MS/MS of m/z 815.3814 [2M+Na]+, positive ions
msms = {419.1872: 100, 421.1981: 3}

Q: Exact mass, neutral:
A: 396.1962
Q: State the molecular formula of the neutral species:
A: C22H25FN4O2
Q: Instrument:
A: Bruker timsTOF Pro 2
Q: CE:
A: 40 eV
Q: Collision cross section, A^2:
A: 274.1
